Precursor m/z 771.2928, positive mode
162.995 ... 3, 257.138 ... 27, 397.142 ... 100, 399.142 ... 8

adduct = [2M+Na]+
neutral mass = 374.1525
formula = C17H22N6O2S
precursor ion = C34H44N12NaO4S2+
fragments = 257.138 C12H18N4NaO+
smiles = O=C(NCc1cscn1)N1CCOC(c2ccnc(N3CCCC3)n2)C1
name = 2-[2-(pyrrolidin-1-yl)pyrimidin-4-yl]-N-[(1,3-thiazol-4-yl)methyl]morpholine-4-carboxamide
instrument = Bruker timsTOF Pro 2
collision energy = 20/40/60 eV combined
ccs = 263.9
